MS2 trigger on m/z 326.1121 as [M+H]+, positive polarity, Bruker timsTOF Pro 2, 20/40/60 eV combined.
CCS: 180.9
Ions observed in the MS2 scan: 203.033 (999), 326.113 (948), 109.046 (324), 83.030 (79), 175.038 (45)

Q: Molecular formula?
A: C15H14F3N3O2
Q: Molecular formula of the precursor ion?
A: C15H15F3N3O2+
Q: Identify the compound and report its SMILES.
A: Cc1cc(C(=O)N2CCCc3n[nH]cc32)ccc1OC(F)(F)F
